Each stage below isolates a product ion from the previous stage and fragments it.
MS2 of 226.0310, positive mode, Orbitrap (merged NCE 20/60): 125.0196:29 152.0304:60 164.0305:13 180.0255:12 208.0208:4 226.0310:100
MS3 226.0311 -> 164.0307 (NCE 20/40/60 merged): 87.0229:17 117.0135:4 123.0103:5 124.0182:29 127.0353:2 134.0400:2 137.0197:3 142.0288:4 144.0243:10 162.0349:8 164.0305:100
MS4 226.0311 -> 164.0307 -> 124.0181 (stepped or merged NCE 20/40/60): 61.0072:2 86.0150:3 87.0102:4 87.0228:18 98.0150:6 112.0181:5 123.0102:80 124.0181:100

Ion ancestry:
C10H6F2NO3+ -(CH2O3)-> C9H4F2N+ -(F2H2)-> C9H2N+
- What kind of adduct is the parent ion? [M+H]+
- What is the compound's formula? C10H5F2NO3
- Structure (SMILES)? O=C(O)c1c[nH]c2cc(F)c(F)cc2c1=O
